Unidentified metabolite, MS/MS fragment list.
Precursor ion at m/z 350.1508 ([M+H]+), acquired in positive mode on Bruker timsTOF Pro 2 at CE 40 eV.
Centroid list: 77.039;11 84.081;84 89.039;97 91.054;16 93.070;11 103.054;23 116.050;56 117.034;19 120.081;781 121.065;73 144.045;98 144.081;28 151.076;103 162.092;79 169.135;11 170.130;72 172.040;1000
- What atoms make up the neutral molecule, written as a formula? C20H19N3O3
- Elucidated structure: CC(=O)Nc1ccc(CCNC(=O)c2ccc(-c3cnco3)cc2)cc1
